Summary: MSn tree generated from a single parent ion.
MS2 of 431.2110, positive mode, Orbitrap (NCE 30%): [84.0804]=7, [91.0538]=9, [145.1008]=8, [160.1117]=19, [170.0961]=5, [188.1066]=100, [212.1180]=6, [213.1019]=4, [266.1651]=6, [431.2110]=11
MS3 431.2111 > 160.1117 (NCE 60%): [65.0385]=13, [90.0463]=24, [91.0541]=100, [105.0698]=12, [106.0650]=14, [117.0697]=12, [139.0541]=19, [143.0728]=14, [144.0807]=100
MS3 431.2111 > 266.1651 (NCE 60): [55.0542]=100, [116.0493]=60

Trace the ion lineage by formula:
C22H31N4O3S+ -(C11H17N3O3S)-> C11H14N+
C22H31N4O3S+ -(C5H11NO3S)-> C17H20N3+
Adduct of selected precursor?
[M+H]+
Which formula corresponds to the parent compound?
C22H30N4O3S
Compound:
N-(CYCLOPROPYLMETHYL)-4-{[3,5-DIMETHYL-4-(PIPERIDINE-1-SULFONYL)-1H-PYRAZOL-1-YL]METHYL}BENZAMIDE
Compound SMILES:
c1cc(C(=O)NCC2CC2)ccc1Cn1nc(C)c(S(=O)(=O)N2CCCCC2)c1C
